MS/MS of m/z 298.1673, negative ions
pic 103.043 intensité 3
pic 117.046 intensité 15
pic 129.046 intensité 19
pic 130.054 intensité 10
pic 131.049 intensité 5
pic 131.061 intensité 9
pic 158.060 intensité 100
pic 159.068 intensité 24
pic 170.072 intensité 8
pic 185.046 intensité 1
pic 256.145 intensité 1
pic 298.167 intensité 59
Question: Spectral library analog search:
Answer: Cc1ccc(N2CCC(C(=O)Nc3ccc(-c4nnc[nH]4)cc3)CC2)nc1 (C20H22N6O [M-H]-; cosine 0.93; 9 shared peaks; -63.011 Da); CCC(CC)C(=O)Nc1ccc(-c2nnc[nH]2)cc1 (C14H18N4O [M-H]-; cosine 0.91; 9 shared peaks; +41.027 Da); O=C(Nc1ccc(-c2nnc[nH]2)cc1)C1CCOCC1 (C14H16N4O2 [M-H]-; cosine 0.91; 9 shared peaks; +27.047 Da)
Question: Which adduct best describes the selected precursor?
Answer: [M-H]-
Question: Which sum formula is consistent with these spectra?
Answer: C16H21N5O
Question: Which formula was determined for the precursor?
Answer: C16H20N5O-
Question: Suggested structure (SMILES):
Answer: O=C(CCC1CCNCC1)Nc1ccc(-c2ncn[nH]2)cc1
Question: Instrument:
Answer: Orbitrap ID-X, MSn scans merged into one pseudo-MS2
Question: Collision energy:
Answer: stepped or merged NCE 20/40/60
